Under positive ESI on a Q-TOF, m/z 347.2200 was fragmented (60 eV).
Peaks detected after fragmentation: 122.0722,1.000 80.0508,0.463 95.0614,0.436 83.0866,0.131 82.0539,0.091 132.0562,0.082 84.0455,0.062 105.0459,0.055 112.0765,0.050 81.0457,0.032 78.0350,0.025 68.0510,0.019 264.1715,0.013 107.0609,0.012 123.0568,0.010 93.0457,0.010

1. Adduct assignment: [M+H]+
2. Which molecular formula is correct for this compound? C17H26N6O2
3. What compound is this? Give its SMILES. COC1CC(c2nncn2C)N(Cc2noc(C3CCCCC3)n2)C1
